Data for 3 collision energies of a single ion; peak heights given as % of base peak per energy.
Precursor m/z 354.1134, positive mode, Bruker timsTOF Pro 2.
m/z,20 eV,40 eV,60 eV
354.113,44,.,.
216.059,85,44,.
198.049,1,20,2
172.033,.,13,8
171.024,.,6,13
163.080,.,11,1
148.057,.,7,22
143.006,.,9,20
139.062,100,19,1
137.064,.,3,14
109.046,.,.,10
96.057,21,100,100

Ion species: [M+H]+
Fragment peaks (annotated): 216.059 C10H12ClFNO+, 198.049 C10H10ClFN+, 172.033 C8H8ClFN+, 163.080 C10H10FN+, 148.057 C9H7FN+, 143.006 C7H5ClF+, 139.062 C5H7N4O+, 137.064 C8H8FN+
Best-fit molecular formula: C15H17ClFN5O2
Inferred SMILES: Cn1cnc(CNC(=O)N2CCOC(c3ccc(F)c(Cl)c3)C2)n1
